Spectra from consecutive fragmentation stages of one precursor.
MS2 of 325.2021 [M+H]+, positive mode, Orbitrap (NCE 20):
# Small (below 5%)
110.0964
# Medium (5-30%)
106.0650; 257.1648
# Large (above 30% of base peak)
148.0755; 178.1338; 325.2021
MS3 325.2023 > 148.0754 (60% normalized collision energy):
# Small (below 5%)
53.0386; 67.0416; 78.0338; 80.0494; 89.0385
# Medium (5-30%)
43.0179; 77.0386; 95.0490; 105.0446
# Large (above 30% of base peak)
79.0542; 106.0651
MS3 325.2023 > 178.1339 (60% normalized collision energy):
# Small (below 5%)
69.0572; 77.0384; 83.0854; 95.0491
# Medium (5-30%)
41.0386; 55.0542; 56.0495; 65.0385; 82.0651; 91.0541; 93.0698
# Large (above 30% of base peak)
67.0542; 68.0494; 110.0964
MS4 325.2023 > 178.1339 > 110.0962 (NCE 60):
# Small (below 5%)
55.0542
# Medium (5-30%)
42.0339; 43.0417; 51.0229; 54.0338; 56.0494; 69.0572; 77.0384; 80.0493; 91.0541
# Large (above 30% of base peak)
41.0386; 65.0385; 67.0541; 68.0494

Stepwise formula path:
C19H25N4O+ -(C10H15N3)-> C9H10NO+
C19H25N4O+ -(C9H9NO)-> C10H16N3+ -(C3H4N2)-> C7H12N+
Q: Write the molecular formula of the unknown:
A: C19H24N4O
Q: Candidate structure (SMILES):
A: CC(=O)Nc1ccc(CN2C3CCC2CC(n2cccn2)C3)cc1
